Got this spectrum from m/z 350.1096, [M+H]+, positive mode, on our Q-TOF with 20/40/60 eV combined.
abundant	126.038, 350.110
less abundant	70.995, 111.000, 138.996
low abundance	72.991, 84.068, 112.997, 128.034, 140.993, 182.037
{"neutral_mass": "349.1016", "formula": "C17H20ClN3OS", "precursor_ion": "C17H21ClN3OS+", "fragments": "126.038 C6H8NS+, 111.000 C6H4Cl+", "groups": "amide; tertiary amine; benzene ring; piperazine; thiazole; aryl chloride", "smiles": "CCc1nc(CN2CCN(C(=O)c3cccc(Cl)c3)CC2)cs1", "name": "1-(3-chlorobenzoyl)-4-[(2-ethyl-1,3-thiazol-4-yl)methyl]piperazine"}
